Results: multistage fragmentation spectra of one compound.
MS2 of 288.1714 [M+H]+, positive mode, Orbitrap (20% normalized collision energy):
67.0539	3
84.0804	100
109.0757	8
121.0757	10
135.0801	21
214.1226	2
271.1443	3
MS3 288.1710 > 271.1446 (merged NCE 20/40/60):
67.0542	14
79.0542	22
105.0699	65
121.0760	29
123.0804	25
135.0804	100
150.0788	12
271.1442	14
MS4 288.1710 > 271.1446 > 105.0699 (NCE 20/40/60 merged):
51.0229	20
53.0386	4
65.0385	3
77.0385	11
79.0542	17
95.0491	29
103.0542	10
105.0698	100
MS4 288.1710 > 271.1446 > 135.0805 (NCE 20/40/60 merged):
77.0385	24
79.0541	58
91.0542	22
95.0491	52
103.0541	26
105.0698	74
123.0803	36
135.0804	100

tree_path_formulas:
C16H22N3O2+ -(H3N)-> C16H19N2O2+ -(C8H10N2O2)-> C8H9+
C16H22N3O2+ -(H3N)-> C16H19N2O2+ -(C7H8N2O)-> C9H11O+
Which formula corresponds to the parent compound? C16H21N3O2
SMILES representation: Cc1ccc(C)c(OCc2nc(C3(N)CCCC3)no2)c1
